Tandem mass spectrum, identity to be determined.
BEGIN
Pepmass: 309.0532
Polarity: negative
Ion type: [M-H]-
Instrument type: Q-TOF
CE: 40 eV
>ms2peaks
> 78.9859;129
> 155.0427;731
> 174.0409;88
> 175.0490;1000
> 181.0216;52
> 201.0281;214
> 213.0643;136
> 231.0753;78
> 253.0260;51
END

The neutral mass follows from [M-H]- as 309.0532 + 1.0073 = 310.0605 Da.
Formula: C11H13F3N2O3S, +1.9 ppm, RDBE 5 (one of 78 candidates at 10 ppm).
Product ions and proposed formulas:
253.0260 C8H8F3N2O2S-, loss of C3H4O
231.0753 C10H10F3N2O-, loss of CH2O2S
213.0643 C10H8F3N2-, loss of CH4O3S
201.0281 C8H4F3N2O-, loss of C3H8O2S
181.0216 C8H3F2N2O-, loss of C3H9FO2S
175.0490 C7H6F3N2-, loss of C4H6O3S
155.0427 C7H5F2N2-, loss of C4H7FO3S
78.9859 CH3O2S-, loss of C10H9F3N2O
Note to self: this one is CCC(=O)Nc1cc(C(F)(F)F)ccc1NS(C)(=O)=O, C11H13F3N2O3S.
